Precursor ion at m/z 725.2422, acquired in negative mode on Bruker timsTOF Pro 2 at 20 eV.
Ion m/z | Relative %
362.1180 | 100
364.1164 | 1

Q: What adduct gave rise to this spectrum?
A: [2M-H]-
Q: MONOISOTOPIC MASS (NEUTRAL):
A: 363.1253
Q: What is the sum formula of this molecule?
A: C17H21N3O4S
Q: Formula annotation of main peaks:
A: 362.1180 C17H20N3O4S-
